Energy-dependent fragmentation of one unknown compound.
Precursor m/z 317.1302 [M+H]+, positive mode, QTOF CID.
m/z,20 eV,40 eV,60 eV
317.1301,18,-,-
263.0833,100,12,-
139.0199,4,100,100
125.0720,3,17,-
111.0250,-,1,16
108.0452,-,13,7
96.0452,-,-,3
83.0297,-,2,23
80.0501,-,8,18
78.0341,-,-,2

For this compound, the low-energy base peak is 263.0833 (C13H12FN2O3+) and the high-energy base peak is 139.0199 (C7H4FO2+).
Question: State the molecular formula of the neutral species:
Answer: C17H17FN2O3
Question: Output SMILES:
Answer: O=C(NCc1ccnc(OCC2CC2)c1)c1ccc(O)cc1F
